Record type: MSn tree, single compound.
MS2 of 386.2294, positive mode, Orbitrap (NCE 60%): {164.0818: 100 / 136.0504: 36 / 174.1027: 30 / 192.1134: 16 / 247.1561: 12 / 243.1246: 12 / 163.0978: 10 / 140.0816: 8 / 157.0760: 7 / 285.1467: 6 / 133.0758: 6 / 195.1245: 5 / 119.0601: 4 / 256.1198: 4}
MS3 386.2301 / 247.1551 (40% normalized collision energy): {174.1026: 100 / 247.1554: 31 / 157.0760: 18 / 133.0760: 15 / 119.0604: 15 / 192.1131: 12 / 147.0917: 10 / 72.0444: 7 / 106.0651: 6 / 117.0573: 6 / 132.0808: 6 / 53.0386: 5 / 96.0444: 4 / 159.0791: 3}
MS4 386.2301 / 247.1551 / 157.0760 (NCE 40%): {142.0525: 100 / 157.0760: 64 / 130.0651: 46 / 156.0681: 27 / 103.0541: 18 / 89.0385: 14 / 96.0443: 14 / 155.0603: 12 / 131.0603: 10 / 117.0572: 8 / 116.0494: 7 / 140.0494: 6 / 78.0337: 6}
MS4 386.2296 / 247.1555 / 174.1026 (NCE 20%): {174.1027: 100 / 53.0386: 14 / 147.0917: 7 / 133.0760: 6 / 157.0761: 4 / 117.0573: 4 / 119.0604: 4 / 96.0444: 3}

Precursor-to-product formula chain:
C19H28N7O2+, minus C6H9N3O gives C13H19N4O+, minus C3H10N2O gives C10H9N2+
C19H28N7O2+, minus C6H9N3O gives C13H19N4O+, minus C3H7NO gives C10H12N3+
Adduct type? [M+H]+
What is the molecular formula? C19H27N7O2
Any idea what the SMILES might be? CCOc1ccnc(NC2CCN(c3nc(C(=O)N(C)C)nc(C)c3C)C2)n1
